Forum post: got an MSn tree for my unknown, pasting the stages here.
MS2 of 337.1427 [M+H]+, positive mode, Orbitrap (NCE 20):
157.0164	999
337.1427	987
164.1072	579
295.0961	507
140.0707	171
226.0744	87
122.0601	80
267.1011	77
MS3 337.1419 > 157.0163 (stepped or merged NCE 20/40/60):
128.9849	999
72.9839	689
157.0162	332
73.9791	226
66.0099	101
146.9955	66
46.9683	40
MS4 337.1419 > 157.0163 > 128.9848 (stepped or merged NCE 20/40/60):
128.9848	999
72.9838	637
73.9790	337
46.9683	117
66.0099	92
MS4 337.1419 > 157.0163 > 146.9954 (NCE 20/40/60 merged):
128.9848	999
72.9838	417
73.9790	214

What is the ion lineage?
C16H22ClN4O2+ -(C10H16N2O)-> C6H6ClN2O+ -(C2H4)-> C4H2ClN2O+
1. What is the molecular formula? C16H21ClN4O2
2. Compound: 5-[1-(4-CHLORO-1-ETHYL-1H-PYRAZOLE-5-CARBONYL)PYRROLIDIN-2-YL]-3-(PROPAN-2-YL)-1,2-OXAZOLE
3. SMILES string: CCn1ncc(Cl)c1C(=O)N1CCCC1c1cc(C(C)C)no1
